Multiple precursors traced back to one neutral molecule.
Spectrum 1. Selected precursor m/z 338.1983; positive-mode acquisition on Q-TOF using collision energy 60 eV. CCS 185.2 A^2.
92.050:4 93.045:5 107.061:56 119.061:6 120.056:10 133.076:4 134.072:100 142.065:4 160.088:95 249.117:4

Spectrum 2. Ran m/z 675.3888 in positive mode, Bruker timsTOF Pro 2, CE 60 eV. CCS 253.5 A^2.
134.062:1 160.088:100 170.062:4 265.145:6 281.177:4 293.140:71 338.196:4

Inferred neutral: 337.1910 from 338.1983 as [M+H]+; 337.1908 from 675.3888 as [2M+H]+
formula	C19H23N5O
fragments	from the [2M+H]+ precursor, 338.196 C19H24N5O+; 293.140 C17H17N4O+; 265.145 C16H17N4+; 160.088 C9H10N3+
smiles	Cc1cc(C)n2cc(CNc3ccc(C(=O)N(C)C)c(C)c3)nc2n1
